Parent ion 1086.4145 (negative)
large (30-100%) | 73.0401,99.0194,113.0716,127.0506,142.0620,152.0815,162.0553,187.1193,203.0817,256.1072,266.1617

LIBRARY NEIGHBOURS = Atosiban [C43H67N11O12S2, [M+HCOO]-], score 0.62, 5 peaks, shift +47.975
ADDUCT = [M+HCOO]-
FORMULA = C45H63N13O12S2
FRAGMENTS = 187.1193 C7H15N4O2-, 99.0194 C3H3N2O2-, 73.0401 C2H5N2O-
NAME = Ornipressin
SMILES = NCCCC(NC(=O)C1CCCN1C(=O)C1CSSCC(N)C(=O)NC(Cc2ccc(O)cc2)C(=O)NC(Cc2ccccc2)C(=O)NC(CCC(N)=O)C(=O)NC(CC(N)=O)C(=O)N1)C(=O)NCC(N)=O
INSTRUMENT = Orbitrap ID-X
COLLISION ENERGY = NCE 15/20/60 merged
